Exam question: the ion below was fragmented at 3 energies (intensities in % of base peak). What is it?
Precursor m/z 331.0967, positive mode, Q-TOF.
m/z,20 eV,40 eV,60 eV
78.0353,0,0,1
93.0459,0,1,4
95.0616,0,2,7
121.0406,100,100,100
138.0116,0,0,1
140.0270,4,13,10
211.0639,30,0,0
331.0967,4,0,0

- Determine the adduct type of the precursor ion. [M+H]+
- What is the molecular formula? C16H15ClN4O2
- What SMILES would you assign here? O=C(Nc1ccncc1)NC1CCN(c2ccccc2Cl)C1=O
